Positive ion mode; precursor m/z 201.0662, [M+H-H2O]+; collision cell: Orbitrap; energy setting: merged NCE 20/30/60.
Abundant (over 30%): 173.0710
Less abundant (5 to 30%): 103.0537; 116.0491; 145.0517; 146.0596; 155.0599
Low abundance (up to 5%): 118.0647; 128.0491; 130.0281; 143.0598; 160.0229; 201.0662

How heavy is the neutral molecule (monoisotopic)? 218.0691
Precursor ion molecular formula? C11H9N2O2+
Interpreted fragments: 173.0710 C10H9N2O+; 155.0599 C10H7N2+; 143.0598 C9H7N2+; 130.0281 C8H4NO+
Which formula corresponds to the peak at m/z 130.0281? C8H4NO+
Which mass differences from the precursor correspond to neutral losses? CO (carbon monoxide) to 173.0710, CH2O2 (formic acid (or H2O + CO)) to 155.0599
State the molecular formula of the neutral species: C11H10N2O3
double_bond_equivalents: 8
Key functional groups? carboxylic acid, benzene ring
Give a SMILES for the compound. Cc1nn(CC(=O)O)c(=O)c2ccccc12
